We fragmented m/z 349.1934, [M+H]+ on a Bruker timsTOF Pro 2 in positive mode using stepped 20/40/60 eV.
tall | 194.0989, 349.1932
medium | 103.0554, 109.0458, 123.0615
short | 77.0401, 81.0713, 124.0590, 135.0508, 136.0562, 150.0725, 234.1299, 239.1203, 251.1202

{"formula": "C19H25FN2O3", "smiles": "O=C(C(c1ccccc1F)N1CCOCC1)N1CCC12CCOCC2"}
